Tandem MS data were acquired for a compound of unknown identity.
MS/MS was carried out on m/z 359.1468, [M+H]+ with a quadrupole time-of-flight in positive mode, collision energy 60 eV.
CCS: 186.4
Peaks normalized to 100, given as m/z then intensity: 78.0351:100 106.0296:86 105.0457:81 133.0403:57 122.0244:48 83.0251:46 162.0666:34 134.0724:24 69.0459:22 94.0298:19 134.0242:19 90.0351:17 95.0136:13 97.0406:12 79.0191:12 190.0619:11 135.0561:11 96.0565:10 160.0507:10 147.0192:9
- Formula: C16H18N6O4
- What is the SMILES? Cc1noc(COc2ccc(C(=O)N(C)C(C)c3nc(C)no3)cn2)n1
